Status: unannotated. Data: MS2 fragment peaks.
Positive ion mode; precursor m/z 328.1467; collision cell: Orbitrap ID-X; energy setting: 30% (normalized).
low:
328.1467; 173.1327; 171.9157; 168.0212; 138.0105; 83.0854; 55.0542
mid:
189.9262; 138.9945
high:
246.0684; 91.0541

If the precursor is [M+H]+, then M = 328.1467 - 1.0073 = 327.1394 Da.
5 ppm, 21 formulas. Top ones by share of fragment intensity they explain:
C13H21F4N3S +0.6 ppm, 81%
C20H22ClNO +1.3 ppm, 95%
C11H18FN9S +1.3 ppm, 94%
C19H22NO2P +1.9 ppm, 95%
The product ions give C20H22ClNO and C19H22NO2P the same support; formula: C20H22ClNO (+1.3 ppm, RDBE 10).
How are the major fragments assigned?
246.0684 C14H13ClNO+, loss of C6H10
138.9945 C7H4ClO+, loss of C13H19N
91.0541 C7H7+, loss of C13H16ClNO; benzyl/tropylium
83.0854 C6H11+, loss of C14H12ClNO
Substructures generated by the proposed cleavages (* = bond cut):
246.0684 *N(Cc1ccccc1)C(=O)c1ccc(Cl)cc1
138.9945 *C(=O)c1ccc(Cl)cc1
91.0541 *Cc1ccccc1
83.0854 *C1CCCCC1
Identification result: FPS-ZM1 (C20H22ClNO) with SMILES O=C(c1ccc(Cl)cc1)N(Cc1ccccc1)C1CCCCC1.
